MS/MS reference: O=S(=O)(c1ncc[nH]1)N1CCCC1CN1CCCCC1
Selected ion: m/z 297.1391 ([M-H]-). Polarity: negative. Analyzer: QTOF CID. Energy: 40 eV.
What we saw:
129.984 <100>, 82.017 <92>, 297.137 <56>, 66.023 <12>, 130.993 <4>
Collision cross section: 171.2
